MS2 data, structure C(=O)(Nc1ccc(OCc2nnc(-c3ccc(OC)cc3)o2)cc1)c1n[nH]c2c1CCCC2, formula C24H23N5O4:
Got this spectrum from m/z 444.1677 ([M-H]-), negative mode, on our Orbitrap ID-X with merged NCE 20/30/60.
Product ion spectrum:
+++ (> 30 %):
255.1013
++ (5–30 %):
41.9980 [CNO-], 107.0371, 118.0293 [C7H4NO-], 293.1046
+ (≤ 5 %):
150.0556 [C8H8NO2-], 212.0950, 444.1681 [C24H22N5O4-]
